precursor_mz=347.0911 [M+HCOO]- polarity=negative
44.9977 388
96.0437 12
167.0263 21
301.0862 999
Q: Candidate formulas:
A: C15H14F4O2 (-0.3 ppm), C7H19ClN6O3S (+0.4 ppm), C10H20F2N2O2S2 (-1.8 ppm), C15H15ClN4O (-1.8 ppm); 31 CHNOPSFCl formulas within 5 ppm
Q: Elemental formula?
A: C15H15ClN4O
Q: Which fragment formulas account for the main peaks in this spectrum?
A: 301.0862 C15H14ClN4O-
Q: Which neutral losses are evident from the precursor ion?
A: CH2O2 (formic acid from the adduct) to 301.0862
Q: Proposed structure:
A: Cc1nc(NCc2ccc(-c3cccc(Cl)c3C)o2)n[nH]1
Q: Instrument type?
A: Orbitrap ID-X
Q: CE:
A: NCE 20
